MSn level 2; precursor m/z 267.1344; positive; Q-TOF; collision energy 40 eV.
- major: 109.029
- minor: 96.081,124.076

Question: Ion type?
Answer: [M+H]+
Question: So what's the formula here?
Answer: C13H18N2O4
Question: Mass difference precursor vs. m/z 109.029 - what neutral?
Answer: C7H14N2O2
Question: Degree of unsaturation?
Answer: 6
Question: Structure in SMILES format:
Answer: Cc1ccc(C(=O)N2CCCC(O)(CC(N)=O)C2)o1
